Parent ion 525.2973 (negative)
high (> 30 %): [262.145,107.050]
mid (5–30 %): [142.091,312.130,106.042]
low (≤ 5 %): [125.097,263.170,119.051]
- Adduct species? [2M-H]-
- Mass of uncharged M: 263.1521
- Determine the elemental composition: C15H21NO3
- Compound: N-[2-(3-hydroxyphenyl)ethyl]-2-(oxan-4-yl)acetamide
- Structure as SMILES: O=C(CC1CCOCC1)NCCc1cccc(O)c1
- Instrument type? Bruker timsTOF Pro 2
- Energy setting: 60 eV
- CCS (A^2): 225.7
